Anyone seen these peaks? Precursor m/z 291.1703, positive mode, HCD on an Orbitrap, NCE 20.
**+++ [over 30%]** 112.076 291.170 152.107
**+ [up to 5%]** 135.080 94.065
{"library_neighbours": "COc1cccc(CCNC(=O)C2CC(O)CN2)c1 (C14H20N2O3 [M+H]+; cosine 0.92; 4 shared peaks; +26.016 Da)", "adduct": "[M+H]+", "neutral_mass": "290.1630", "formula": "C16H22N2O3", "fragments": "152.107 C9H14NO+, 135.080 C9H11O+, 112.076 C6H10NO+", "smiles": "COc1cccc(CCNC(=O)C2CC3OCCC3N2)c1"}
